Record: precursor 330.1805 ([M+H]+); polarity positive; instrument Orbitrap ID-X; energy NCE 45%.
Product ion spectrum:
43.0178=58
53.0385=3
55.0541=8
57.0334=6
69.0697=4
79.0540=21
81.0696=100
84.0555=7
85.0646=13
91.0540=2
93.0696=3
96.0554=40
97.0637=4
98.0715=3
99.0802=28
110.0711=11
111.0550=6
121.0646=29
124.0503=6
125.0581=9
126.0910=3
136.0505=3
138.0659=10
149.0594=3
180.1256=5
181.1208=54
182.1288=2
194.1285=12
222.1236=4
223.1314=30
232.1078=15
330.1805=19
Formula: C18H23N3O3
Smiles: Cc1ccccc1OCC(=O)Nc1cnn(CC2CCCCO2)c1
